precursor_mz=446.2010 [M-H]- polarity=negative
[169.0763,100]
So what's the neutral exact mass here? 447.2082
Formulas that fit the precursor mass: C22H27F2N5O3 (+0.2 ppm), C19H34ClN5O3S (+2.7 ppm), C15H38N5O4PS2 (-4.5 ppm); 66 CHNOPSFCl formulas within 5 ppm
Which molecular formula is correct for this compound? C22H27F2N5O3
Groups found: carboxylic acid; amide; pyridine
Which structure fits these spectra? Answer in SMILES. CC(F)(F)c1ccc(Cn2cc(CCNC(=O)C34CCC(C(=O)O)(CC3)CC4)nn2)nc1
MS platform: Orbitrap ID-X
Energy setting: 45% (normalized)
